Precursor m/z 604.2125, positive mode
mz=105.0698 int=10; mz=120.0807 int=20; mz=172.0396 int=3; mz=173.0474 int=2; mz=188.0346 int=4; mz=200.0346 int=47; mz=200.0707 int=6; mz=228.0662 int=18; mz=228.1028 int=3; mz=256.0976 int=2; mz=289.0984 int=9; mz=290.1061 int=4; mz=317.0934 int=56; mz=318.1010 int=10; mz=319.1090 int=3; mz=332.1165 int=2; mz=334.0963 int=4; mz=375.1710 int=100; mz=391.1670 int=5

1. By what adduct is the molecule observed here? [M+H]+
2. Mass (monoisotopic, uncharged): 603.2039
3. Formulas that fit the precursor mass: C25H39ClN5O6PS (+0.8 ppm), C22H31F6N7O4S (-1.7 ppm), C32H33N3O7S (+2.2 ppm), C25H36ClFN5O7P (+4.5 ppm); 328 CHNOPSFCl formulas within 5 ppm
4. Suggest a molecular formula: C32H33N3O7S
5. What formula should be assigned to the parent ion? C32H34N3O7S+
6. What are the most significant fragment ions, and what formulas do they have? 375.1710 C23H23N2O3+; 228.0662 C13H10NO3+; 120.0807 C8H10N+
7. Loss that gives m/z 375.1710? C9H11NO4S
8. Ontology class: Organoheterocyclic compounds > Quinolines and derivatives > Pyrroloquinolines
9. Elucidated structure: N(C(=O)Cc1ccccc1OC)S(=O)(=O)Cc1ccc(N2Cc3c(c(OCC)c4cccnc4c3OCC)C2=O)c(C)c1
10. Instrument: Orbitrap ID-X
11. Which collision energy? merged NCE 20/30/60
